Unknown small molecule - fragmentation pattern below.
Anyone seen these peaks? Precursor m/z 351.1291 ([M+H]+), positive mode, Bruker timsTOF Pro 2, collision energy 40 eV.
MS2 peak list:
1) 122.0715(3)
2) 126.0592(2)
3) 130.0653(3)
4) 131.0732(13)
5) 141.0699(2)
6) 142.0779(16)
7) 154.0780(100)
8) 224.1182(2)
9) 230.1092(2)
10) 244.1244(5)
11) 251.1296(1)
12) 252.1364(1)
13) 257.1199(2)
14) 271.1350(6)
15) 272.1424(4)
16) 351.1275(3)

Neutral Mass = 350.1213
Precursor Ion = C16H20FN4O2S+
Formula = C16H19FN4O2S
Smiles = Cc1nc(C)c(F)c(N2CCN(S(C)(=O)=O)c3ccccc3C2)n1
